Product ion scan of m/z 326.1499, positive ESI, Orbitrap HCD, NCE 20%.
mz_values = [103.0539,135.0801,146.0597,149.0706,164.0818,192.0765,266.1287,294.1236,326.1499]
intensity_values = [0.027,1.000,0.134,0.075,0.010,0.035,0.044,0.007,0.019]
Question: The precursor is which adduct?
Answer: [M+H]+
Question: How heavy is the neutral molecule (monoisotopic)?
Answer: 325.1426
Question: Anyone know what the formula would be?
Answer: C18H19N3O3
Question: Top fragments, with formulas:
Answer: 266.1287 C16H16N3O+; 192.0765 C9H10N3O2+; 135.0801 C9H11O+
Question: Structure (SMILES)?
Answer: c1(=O)c(-c2noc(C(C)(OC)c3ccccc3)n2)ccc(C)n1C
